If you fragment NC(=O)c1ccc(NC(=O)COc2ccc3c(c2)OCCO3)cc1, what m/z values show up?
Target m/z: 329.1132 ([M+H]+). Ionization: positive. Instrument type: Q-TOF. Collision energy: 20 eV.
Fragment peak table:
```
moz 329.114 abundance 691 annotation C17H17N2O5+
moz 312.086 abundance 92 annotation C17H14NO5+
moz 193.050 abundance 91 annotation C10H9O4+
moz 177.066 abundance 126 annotation C9H9N2O2+
moz 165.055 abundance 1000 annotation C9H9O3+
moz 152.047 abundance 651 annotation C8H8O3+
moz 151.039 abundance 103 annotation C8H7O3+
moz 149.071 abundance 76 annotation C8H9N2O+
moz 137.071 abundance 446 annotation C7H9N2O+
moz 137.060 abundance 59 annotation C8H9O2+
moz 120.045 abundance 795 annotation C7H6NO+
moz 106.065 abundance 110 annotation C7H8N+
```
CCS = 190.5
